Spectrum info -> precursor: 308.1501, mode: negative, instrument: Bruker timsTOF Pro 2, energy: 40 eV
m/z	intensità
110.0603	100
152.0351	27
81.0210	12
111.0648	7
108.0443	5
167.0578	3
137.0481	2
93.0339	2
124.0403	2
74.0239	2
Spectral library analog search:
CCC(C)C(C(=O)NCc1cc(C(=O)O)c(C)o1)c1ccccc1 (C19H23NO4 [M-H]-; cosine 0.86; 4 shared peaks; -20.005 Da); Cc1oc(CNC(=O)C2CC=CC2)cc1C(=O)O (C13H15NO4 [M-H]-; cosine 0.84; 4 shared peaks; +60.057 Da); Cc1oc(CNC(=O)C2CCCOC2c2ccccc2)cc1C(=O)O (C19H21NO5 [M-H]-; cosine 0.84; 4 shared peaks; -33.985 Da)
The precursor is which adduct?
[M-H]-
What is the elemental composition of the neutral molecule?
C16H23NO5
Identify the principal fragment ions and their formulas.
152.0351 C7H6NO3-; 110.0603 C6H8NO-; 108.0443 C6H6NO-
Which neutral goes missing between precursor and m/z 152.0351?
C9H16O2
What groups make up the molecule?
carboxylic acid, amide, furan
Structure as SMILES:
Cc1oc(CNC(=O)COC2CCCC(C)C2)cc1C(=O)O
